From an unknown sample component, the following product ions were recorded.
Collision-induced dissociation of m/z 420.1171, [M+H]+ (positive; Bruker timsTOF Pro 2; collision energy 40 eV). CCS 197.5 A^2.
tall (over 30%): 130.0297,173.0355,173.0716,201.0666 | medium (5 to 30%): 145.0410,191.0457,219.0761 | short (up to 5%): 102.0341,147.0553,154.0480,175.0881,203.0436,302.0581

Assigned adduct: [M+H]+. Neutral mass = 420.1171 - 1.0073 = 419.1098 Da.
Tolerance 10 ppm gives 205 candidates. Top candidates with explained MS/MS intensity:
C21H20F2NO4P +0.1 ppm, 100%
C20H16F3N3O4 +1.3 ppm, 100%
C17H17F4N3O5 -1.5 ppm, 100%
C18H13N9O4 +1.8 ppm, 100%
C16H18N7O5P -2.1 ppm, 100%
C18H13N9O4 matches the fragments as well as C20H16F3N3O4; still, the formula is C20H16F3N3O4 (+1.3 ppm, RDBE 13).
Can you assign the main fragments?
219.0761 C11H11N2O3+, loss of C9H6F3NO
191.0457 C9H7N2O3+, loss of C11H10F3NO
102.0341 C7H4N+, loss of C13H13F3N2O4
Candidate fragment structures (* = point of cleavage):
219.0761 *OC(=O)c1nn(CC)c(=O)c2ccccc12
191.0457 *OC(=O)c1nn(*)c(=O)c2ccccc12
Final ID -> CCn1nc(C(=O)OCC(=O)Nc2ccccc2C(F)(F)F)c2ccccc2c1=O | C20H16F3N3O4
